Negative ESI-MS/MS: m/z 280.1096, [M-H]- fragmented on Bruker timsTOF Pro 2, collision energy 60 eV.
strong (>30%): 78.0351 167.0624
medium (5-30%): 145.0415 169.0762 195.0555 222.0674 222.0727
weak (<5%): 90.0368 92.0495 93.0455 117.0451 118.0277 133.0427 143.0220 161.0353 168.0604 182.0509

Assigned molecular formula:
C16H15N3O2
SMILES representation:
O=C(Nc1ccccc1C(=O)NC1CC1)c1ccncc1
